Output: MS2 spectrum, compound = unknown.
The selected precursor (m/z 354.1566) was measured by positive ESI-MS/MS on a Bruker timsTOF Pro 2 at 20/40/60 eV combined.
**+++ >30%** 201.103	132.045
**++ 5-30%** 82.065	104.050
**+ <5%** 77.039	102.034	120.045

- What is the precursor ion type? [M+H]+
- Based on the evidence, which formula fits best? C18H19N5O3
- SMILES: O=C(NC1CC1)c1noc(C2CCCN2Cc2nc3ccccc3o2)n1
- Name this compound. 5-{1-[(1,3-benzoxazol-2-yl)methyl]pyrrolidin-2-yl}-N-cyclopropyl-1,2,4-oxadiazole-3-carboxamide
